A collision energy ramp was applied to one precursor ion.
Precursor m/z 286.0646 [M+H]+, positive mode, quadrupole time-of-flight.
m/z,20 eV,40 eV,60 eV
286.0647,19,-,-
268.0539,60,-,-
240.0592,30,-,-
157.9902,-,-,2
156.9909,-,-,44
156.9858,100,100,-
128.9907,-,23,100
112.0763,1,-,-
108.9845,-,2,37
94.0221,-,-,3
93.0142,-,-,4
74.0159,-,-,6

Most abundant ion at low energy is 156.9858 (C7H3ClFO+); at high energy it is 128.9907 (C6H3ClF+).
What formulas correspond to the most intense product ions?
268.0539 C13H12ClFNO2+; 240.0592 C12H12ClFNO+; 156.9858 C7H3ClFO+; 128.9907 C6H3ClF+; 108.9845 C6H2Cl+
Molecular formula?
C13H13ClFNO3
In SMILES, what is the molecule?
Clc1c(F)cccc1C(=O)N1CCCC(C(=O)O)C1
Give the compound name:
1-(2-chloro-3-fluorobenzoyl)piperidine-3-carboxylic acid
